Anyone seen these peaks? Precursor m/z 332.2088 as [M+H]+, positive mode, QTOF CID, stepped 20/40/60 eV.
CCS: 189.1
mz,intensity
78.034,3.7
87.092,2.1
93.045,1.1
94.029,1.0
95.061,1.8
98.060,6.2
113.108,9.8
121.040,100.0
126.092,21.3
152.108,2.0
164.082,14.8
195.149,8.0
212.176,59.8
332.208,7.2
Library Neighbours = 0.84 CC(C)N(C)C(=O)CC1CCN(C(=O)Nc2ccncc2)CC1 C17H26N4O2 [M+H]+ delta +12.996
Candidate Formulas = C12H28F3N5S (-0.7 ppm), C9H27ClFN9O (+1.2 ppm), C14H26FN5O3 (-1.3 ppm), C17H25N5O2 (+2.1 ppm), C15H24F3N5 (+9.5 ppm); 16 CHNOPSFCl formulas within 10 ppm
Formula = C17H25N5O2
Smiles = O=C(NCCN1CCN(C(=O)C2CCC2)CC1)Nc1cccnc1
Name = 3-[2-(4-cyclobutanecarbonylpiperazin-1-yl)ethyl]-1-(pyridin-3-yl)urea
